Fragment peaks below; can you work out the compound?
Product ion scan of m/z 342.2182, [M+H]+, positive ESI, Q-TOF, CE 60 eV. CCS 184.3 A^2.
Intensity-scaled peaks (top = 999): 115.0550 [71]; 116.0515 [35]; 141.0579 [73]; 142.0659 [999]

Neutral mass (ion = [M+H]+): 342.2182 - 1.0073 = 341.2109 Da.
28 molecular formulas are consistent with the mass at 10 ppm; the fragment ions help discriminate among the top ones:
C20H27N3O2 +1.7 ppm, 100%
C15H25F2N7 -8.9 ppm, 100%
C16H23N9 +9.6 ppm, 100%
Coverage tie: C20H27N3O2 and C16H23N9. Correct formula C20H27N3O2, mass error +1.7 ppm, RDBE 9.
Which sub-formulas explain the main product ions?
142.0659 C10H8N+, loss of C10H20N2O2
141.0579 C10H7N+, loss of C10H21N2O2
All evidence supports C20H27N3O2 with the connectivity COCCC1(CNC(=O)NCc2cccc3cccnc23)CCCC1.
